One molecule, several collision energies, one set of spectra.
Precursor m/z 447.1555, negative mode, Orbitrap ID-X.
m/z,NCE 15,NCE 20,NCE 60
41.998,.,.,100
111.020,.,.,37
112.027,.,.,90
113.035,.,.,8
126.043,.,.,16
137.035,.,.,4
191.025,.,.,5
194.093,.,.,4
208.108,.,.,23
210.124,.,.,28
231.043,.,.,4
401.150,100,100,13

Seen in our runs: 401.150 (C19H22ClN6O2-) tops the low-energy scan, 41.998 (CNO-) tops the high-energy scan.
Q: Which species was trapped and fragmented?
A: [M+HCOO]-
Q: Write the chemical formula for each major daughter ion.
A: 401.150 C19H22ClN6O2-, 210.124 C10H16N3O2-, 208.108 C10H14N3O2-, 111.020 C4H3N2O2-, 41.998 CNO-
Q: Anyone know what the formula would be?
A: C19H23ClN6O2
Q: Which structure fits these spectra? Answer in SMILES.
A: n1(C)c(CN2CCC(C3(C)NC(=O)NC3=O)CC2)nnc1-c1ccc(Cl)cc1
